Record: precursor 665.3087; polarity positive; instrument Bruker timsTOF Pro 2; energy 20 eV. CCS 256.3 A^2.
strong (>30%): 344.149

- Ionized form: [2M+Na]+
- Determine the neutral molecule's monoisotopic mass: 321.1590
- Empirical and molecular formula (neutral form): C18H19N5O
- Product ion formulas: 344.149 C18H19N5NaO+
